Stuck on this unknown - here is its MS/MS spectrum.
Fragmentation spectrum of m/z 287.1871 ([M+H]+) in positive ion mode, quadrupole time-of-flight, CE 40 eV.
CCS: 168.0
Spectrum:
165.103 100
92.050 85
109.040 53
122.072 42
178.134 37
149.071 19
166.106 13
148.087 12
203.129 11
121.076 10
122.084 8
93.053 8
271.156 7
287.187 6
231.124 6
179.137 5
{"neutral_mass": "286.1794", "precursor_ion": "C16H23N4O+", "fragments": "203.129 C11H15N4+, 178.134 C10H16N3+, 165.103 C9H13N2O+, 149.071 C8H9N2O+, 148.087 C8H10N3+, 122.072 C6H8N3+, 109.040 C5H5N2O+, 92.050 C6H6N+", "formula": "C16H22N4O", "rdbe": "8", "groups": "amide; pyridine; pyrazole", "smiles": "Cc1cccnc1N(C)C(=O)c1cc(C(C)(C)C)nn1C"}
